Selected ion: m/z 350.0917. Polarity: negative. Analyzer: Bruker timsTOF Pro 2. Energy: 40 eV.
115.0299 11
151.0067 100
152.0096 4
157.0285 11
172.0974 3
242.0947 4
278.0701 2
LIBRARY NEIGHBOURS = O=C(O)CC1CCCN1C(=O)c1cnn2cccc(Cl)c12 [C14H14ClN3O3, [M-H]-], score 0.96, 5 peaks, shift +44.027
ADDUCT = [M-H]-
FORMULA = C16H18ClN3O4
FRAGMENTS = 172.0974 C8H14NO3-; 151.0067 C7H4ClN2-; 115.0299 C7H3N2-
SMILES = O=C(c1cnn2cccc(Cl)c12)N(CCC(=O)O)CC1CCCO1
